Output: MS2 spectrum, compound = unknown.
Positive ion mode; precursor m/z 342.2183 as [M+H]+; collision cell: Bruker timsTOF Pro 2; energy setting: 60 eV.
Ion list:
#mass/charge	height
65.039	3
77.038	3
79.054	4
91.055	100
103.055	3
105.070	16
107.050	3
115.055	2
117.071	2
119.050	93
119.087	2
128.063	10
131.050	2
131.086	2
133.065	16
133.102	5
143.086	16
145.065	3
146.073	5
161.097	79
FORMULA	C20H27N3O2
SMILES	CCn1ccnc1C1OCCC1NCc1ccc2c(c1)CC(C)(C)O2
